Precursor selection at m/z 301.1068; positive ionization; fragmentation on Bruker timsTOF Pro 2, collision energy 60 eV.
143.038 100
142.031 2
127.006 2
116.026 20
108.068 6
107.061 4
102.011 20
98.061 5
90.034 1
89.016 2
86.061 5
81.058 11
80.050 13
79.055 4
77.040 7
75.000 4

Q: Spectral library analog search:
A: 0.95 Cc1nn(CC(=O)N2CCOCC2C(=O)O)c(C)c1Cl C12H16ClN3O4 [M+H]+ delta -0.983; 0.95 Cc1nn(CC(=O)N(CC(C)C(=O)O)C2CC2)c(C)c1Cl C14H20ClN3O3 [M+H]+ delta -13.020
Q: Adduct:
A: [M+H]+
Q: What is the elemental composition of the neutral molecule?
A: C12H17ClN4O3
Q: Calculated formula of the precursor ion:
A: C12H18ClN4O3+
Q: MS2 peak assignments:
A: 143.038 C6H8ClN2+, 108.068 C6H8N2+, 98.061 C5H8NO+, 81.058 C5H7N+, 80.050 C5H6N+
Q: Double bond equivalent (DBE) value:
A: 6
Q: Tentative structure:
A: Cc1nn(CC(=O)N2CCOCC2C(N)=O)c(C)c1Cl
